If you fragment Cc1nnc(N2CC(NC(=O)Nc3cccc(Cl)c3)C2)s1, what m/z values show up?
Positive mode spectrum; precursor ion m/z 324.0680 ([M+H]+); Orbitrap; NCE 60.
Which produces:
42.034:5% [C2H4N+] 54.034:5% [C3H4N+] 56.049:9% [C3H6N+] 57.045:3% [C2H5N2+] 58.995:2% 69.045:23% [C3H5N2+] 71.990:11% 86.006:22%
95.060:5% 99.001:19% [C3H3N2S+] 113.017:15% [C4H5N2S+] 116.028:10% [C3H6N3S+] 126.010:2% [C6H5ClN+] 128.028:44% [C4H6N3S+] 140.026:4% 142.043:2% [C5H8N3S+]
152.028:3% [C6H6N3S+] 154.043:40% [C6H8N3S+] 171.070:7% [C6H11N4S+] 197.049:100% [C7H9N4OS+]
